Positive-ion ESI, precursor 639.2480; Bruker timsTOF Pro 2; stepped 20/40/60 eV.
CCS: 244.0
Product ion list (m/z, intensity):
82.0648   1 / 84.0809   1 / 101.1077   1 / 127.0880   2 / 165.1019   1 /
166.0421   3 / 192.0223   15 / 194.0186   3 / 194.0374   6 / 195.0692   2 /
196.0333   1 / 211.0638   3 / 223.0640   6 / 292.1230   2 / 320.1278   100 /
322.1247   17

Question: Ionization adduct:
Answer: [2M+H]+
Question: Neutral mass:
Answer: 319.1200
Question: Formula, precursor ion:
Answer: C30H37Cl2N10O2+
Question: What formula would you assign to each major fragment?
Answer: 320.1278 C15H19ClN5O+
Question: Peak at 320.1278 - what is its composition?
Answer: C15H19ClN5O+
Question: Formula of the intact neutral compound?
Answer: C15H18ClN5O
Question: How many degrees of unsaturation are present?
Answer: 9
Question: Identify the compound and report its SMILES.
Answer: Cc1c(C(=O)N2CCC(CN)C2)nnn1-c1ccccc1Cl
Question: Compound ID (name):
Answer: 1-{1-[1-(2-chlorophenyl)-5-methyl-1H-1,2,3-triazole-4-carbonyl]pyrrolidin-3-yl}methanamine
